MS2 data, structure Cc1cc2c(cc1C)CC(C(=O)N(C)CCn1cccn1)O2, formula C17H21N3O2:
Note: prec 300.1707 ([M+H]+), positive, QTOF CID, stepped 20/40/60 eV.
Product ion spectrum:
86.0603: 17; 91.0545: 8; 117.0699: 3; 119.0859: 22; 147.0808: 10; 204.1387: 5; 232.1338: 100; 300.1713: 4
Collision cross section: 173.8
